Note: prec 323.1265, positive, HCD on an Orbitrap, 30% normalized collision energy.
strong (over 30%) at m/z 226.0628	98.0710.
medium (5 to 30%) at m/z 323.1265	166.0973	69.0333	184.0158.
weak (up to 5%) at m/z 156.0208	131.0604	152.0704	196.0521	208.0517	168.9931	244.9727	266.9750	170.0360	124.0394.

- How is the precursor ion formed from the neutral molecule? [M+H]+
- So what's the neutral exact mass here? 322.1197
- Formula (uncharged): C15H19ClN4O2
- Rings/DBs: 8
- functional_groups: amide, methoxy, benzene ring, aryl chloride
- SMILES: COc1ccc(Cl)cc1NC(=O)C(C)Cn1nc(C)nc1C
